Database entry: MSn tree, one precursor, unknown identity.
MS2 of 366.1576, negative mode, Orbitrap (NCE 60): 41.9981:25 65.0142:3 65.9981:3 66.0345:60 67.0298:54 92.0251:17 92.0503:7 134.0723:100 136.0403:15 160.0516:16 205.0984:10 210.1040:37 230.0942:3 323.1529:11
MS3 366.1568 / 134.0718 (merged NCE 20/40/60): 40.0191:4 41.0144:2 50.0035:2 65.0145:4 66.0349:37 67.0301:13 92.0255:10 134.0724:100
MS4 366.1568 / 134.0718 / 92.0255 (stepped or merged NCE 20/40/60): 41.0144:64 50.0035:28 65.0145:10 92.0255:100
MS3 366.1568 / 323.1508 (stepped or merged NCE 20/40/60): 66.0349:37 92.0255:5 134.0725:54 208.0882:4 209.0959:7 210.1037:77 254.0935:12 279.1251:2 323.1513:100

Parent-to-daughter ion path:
C19H20N5O3-, minus C12H12N2O3 gives C7H8N3-, minus C3H6 gives C4H2N3-
C19H20N5O3-, minus CHNO gives C18H19N4O2-
ADDUCT	[M-H]-
FORMULA	C19H21N5O3
SMILES	C1(c2ncc(C(=O)Nc3cccc(C(=O)N4CCOCC4)c3)c(N)n2)CC1
